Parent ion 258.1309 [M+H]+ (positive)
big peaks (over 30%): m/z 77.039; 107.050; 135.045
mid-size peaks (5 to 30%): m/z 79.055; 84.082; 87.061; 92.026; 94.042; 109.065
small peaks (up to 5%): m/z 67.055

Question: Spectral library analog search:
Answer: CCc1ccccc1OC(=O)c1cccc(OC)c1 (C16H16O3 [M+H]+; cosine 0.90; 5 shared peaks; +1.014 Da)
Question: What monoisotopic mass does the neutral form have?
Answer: 257.1227
Question: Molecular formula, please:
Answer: C13H17F2NO2
Question: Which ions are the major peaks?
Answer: 135.045 C8H7O2+; 87.061 C5H8F+; 84.082 C5H10N+
Question: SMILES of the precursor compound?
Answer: COc1cccc(C(=O)NCCCC(C)(F)F)c1
Question: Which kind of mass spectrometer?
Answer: Bruker timsTOF Pro 2
Question: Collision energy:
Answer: 40 eV
Question: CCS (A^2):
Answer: 155.1
